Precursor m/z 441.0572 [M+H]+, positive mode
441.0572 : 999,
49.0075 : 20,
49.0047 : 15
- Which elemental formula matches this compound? C18H12ClF3N4O4
- Any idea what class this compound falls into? Quinolines and derivatives / Quinoline carboxylic acids
- Record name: Delafloxacin
- 2D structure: Nc1nc(-n2cc(C(=O)O)c(=O)c3cc(F)c(N4CC(O)C4)c(Cl)c32)c(F)cc1F
- Instrument: Orbitrap ID-X
- Which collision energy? NCE 15
